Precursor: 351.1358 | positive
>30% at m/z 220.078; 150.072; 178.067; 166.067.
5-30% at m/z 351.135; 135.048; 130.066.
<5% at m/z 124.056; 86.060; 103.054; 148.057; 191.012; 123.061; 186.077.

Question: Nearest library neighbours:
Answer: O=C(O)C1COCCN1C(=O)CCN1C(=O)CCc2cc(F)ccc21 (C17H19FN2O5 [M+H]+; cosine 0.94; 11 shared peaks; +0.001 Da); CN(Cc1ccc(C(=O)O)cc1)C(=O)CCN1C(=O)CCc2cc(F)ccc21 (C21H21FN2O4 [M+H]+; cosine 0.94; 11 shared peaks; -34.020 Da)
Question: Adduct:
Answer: [M+H]+
Question: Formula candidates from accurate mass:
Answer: C18H15FN6O (-1.8 ppm), C17H19FN2O5 (+2.1 ppm), C12H19F5N2O4 (+5.8 ppm), C14H23FN2O5S (-7.6 ppm), C15H19ClN6O2 (+7.8 ppm); 85 CHNOPSFCl formulas within 10 ppm
Question: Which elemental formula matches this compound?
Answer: C17H19FN2O5
Question: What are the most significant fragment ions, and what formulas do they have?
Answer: 220.078 C12H11FNO2+; 178.067 C10H9FNO+; 166.067 C9H9FNO+; 150.072 C9H9FN+; 135.048 C8H6FN+
Question: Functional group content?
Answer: carboxylic acid, amide, lactam, benzene ring, morpholine, aryl fluoride
Question: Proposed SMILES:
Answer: O=C(O)C1CN(C(=O)CCN2C(=O)CCc3cc(F)ccc32)CCO1
Question: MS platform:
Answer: Bruker timsTOF Pro 2
Question: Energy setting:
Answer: 20/40/60 eV combined
Question: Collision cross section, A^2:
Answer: 176.1
